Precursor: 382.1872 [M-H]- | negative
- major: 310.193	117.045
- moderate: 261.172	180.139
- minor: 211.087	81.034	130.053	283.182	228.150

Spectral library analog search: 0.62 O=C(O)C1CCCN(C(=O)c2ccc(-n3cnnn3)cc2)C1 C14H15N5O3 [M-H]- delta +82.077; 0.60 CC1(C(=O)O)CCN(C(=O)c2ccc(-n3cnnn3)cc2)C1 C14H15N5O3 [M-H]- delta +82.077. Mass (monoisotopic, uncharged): 383.1957. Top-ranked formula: C20H25N5O3. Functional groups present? carboxylic acid, amide, pyridine, piperidine. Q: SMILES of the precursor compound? CC1CCCN(C(=O)C(Cc2cn(-c3cncc(C(=O)O)c3)nn2)C2CC2)C1. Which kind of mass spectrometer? Orbitrap ID-X. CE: NCE 30.
